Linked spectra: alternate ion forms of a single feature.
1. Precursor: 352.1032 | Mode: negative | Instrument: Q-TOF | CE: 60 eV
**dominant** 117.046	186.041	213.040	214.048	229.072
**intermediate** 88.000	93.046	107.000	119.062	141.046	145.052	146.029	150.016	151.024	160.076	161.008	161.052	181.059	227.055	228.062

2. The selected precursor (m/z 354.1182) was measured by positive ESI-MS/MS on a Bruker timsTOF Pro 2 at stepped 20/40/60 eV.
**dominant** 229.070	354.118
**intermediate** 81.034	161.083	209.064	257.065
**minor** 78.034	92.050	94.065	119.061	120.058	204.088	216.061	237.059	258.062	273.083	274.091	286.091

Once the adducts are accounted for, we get 353.1105 from 352.1032 as [M-H]-; 353.1109 from 354.1182 as [M+H]+.
formula	C15H14F3N5O2
fragments	from the [M-H]- precursor, 229.072 C9H8F3N4-, 227.055 C9H6F3N4-, 213.040 C8H4F3N4-, 145.052 C7H5N4-
smiles	Cc1c(CC(=O)NCc2ccco2)c(C)nc2nc(C(F)(F)F)nn12
